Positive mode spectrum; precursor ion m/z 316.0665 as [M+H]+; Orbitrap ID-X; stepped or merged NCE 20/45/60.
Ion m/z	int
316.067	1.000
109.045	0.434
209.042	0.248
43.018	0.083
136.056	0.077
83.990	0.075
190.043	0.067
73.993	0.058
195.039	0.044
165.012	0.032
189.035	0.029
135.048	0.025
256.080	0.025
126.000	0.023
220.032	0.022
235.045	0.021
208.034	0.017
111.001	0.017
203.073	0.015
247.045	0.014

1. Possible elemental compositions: C14H10FN5OS (+0.7 ppm), C10H15F2NO6S (+1.3 ppm), C9H10F5N5S (+4.8 ppm); 29 CHNOPSFCl formulas within 5 ppm
2. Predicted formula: C14H10FN5OS
3. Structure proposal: Cc1oncc1-c1nn2c(Cc3ccccc3F)nnc2s1
